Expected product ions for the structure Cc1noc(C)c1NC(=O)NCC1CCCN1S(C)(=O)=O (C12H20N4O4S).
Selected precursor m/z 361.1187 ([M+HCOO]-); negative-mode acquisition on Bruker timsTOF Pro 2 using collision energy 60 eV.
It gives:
76.971   999, 93.997   503, 125.073   420, 177.070   294, 78.973   209, 196.107   183, 125.068   130, 63.963   106, 113.035   85, 111.060   82, 177.076   66, 70.033   58, 182.085   48, 181.086   45, 196.113   42, 96.033   42
Ion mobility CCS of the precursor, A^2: 178.7
